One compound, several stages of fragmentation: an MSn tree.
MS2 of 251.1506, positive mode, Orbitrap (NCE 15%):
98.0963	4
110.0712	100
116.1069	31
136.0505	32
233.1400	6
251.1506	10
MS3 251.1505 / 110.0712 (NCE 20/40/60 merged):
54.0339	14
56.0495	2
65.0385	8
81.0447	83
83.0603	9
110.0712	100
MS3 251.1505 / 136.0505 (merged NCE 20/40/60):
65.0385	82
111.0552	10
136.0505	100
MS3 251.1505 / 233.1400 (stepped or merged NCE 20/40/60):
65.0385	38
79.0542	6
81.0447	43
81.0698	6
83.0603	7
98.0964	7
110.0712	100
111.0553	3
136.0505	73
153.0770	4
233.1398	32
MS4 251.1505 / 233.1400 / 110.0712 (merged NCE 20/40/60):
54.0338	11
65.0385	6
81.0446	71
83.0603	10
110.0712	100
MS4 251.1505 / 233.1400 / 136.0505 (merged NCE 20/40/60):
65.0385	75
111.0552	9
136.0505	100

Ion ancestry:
C12H19N4O2+, minus C7H11NO2 gives C5H8N3+
C12H19N4O2+, minus C6H13NO gives C6H6N3O+
C12H19N4O2+, minus H2O gives C12H17N4O+, minus C7H9NO gives C5H8N3+
C12H19N4O2+, minus H2O gives C12H17N4O+, minus C6H11N gives C6H6N3O+
1. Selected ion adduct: [M+H]+
2. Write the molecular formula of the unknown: C12H18N4O2
3. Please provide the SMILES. c1(CNC(=O)NCCC2(O)CCC2)cccnn1
